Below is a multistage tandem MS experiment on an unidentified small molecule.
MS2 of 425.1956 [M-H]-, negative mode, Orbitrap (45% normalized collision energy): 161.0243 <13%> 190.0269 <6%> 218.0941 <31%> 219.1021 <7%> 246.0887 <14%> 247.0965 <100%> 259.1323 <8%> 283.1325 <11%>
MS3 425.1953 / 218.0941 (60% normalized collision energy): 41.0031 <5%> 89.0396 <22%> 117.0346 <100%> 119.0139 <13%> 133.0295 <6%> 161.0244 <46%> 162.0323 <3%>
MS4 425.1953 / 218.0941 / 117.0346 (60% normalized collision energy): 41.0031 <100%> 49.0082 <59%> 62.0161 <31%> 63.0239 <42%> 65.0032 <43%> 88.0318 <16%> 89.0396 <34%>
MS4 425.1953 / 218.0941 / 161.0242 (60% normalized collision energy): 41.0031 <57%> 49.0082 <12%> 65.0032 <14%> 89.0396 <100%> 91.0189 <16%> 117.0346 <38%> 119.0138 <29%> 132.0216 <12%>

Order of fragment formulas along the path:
C25H29O6-, minus C12H15O3 gives C13H14O3-, minus C5H9O2 gives C8H5O-
C25H29O6-, minus C12H15O3 gives C13H14O3-, minus C4H9 gives C9H5O3-
{"formula": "C25H30O6", "smiles": "CCCCCc1cc2cc(O)cc(Oc3c(O)cc(O)cc3CCCCC)c2c(=O)o1"}
